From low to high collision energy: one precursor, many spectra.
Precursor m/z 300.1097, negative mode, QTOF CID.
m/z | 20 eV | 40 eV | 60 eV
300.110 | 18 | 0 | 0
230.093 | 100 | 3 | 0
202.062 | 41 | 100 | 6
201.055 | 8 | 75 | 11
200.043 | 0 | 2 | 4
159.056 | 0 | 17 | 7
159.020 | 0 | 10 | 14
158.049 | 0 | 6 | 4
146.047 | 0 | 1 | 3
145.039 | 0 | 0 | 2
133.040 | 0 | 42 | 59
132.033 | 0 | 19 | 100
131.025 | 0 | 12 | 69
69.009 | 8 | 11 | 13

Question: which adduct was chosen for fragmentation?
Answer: [M-H]-
Question: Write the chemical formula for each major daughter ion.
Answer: 230.093 C12H12N3O2-; 202.062 C10H8N3O2-; 159.056 C9H7N2O-; 159.020 C8H3N2O2-; 133.040 C7H5N2O-; 131.025 C7H3N2O-; 69.009 C2HN2O-
Question: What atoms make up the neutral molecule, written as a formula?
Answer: C14H15N5O3
Question: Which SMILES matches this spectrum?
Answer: CCOc1nc2cc(C(=O)NC(C)c3ncon3)ccc2[nH]1
